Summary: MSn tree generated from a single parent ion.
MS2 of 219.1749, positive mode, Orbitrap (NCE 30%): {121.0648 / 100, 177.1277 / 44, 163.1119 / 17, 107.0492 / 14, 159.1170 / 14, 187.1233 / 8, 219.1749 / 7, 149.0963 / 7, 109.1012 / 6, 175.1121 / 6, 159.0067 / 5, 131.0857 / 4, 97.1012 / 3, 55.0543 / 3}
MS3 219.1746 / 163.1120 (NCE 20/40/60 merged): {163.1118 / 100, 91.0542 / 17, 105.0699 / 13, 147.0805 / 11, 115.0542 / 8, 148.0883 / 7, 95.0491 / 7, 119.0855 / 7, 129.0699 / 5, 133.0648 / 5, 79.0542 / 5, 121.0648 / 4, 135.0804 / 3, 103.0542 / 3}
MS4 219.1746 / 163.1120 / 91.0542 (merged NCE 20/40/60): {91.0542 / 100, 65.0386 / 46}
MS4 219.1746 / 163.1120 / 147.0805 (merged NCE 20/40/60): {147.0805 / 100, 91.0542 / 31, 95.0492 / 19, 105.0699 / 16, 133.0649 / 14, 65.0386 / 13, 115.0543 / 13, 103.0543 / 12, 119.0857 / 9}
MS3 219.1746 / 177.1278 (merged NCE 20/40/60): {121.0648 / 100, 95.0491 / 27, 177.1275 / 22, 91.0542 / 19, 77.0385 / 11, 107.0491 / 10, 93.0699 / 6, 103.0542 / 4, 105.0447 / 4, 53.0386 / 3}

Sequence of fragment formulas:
C15H23O+, minus C4H8 gives C11H15O+, minus C4H8O gives C7H7+
C15H23O+, minus C4H8 gives C11H15O+, minus CH4 gives C10H11O+
C15H23O+, minus C3H6 gives C12H17O+
Question: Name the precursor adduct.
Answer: [M+H]+
Question: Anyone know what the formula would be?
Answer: C15H22O
Question: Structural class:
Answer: Sesquiterpenoids
Question: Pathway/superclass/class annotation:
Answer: Terpenoids / Sesquiterpenoids / Aristolane sesquiterpenoids
Question: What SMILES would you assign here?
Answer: CC1CCCC2=CC(=O)C3C(C3(C)C)C21C
Question: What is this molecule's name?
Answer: Aristolone
